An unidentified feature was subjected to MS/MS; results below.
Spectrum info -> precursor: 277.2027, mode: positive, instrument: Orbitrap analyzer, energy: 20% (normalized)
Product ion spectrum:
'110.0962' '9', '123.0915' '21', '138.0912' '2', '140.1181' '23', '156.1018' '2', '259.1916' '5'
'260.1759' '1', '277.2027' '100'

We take [M+H]+, so the intact neutral weighs 277.2027 - 1.0073 = 276.1954 Da.
Exam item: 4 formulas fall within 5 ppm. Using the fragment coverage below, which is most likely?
C15H24N4O +1.5 ppm, 96%
C12H25FN4O2 -2.6 ppm, 64%
C13H29N2O2P -4.5 ppm, 19%
best_formula=C15H24N4O ppm_error=+1.5 rdbe=6
Subformula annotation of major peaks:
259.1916 C15H23N4+, loss of water (H2O)
140.1181 C7H14N3+, loss of C8H11NO
123.0915 C7H11N2+, loss of C8H14N2O
110.0962 C7H12N+, loss of C8H13N3O
Q: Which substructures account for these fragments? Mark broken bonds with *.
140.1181 *NCCc1cc(C)n(C)n1
123.0915 *CCc1cc(C)n(C)n1
110.0962 *C12CCCC1NCC2
All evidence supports C15H24N4O with the connectivity Cc1cc(CCNC(=O)C23CCCC2NCC3)nn1C.
